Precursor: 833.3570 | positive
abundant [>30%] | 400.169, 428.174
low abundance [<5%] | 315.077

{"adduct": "[2M+Na]+", "formula": "C19H27N5O3S", "precursor_ion": "C38H54N10NaO6S2+", "smiles": "CS(=O)(=O)N1CCc2c(cccc2-n2nnc(C(=O)NC(CC)CC)c2C)C1", "instrument": "Bruker timsTOF Pro 2", "collision_energy": "60 eV", "ccs": "279.6"}
